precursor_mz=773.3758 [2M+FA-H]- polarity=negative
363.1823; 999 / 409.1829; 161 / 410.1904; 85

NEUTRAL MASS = 364.1899
FORMULA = C21H24N4O2
FRAGMENTS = 363.1823 C21H23N4O2-
INSTRUMENT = Bruker timsTOF Pro 2
COLLISION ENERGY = 20 eV
